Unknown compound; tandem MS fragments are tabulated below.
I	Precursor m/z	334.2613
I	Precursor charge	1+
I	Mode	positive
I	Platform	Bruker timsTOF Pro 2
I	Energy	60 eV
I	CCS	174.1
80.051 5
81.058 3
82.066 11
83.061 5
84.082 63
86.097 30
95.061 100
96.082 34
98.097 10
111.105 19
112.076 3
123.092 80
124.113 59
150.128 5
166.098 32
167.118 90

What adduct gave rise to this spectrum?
[M+H]+
Proposed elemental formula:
C18H31N5O
Predicted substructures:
tertiary amine, urea, piperidine, pyrazole
Structural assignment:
CC(Cc1cnn(C)c1)NC(=O)N1CCC(N2CCCCC2)CC1
